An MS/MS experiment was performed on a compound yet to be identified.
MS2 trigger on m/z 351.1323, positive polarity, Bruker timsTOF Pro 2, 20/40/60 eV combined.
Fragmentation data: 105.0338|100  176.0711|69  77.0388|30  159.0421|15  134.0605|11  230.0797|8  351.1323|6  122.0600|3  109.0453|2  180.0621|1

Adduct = [M+H]+
Formula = C18H17F3N2O2
Groups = amide, benzene ring, trifluoromethyl
Smiles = O=C(CCNC(=O)c1ccccc1)NCc1cccc(C(F)(F)F)c1
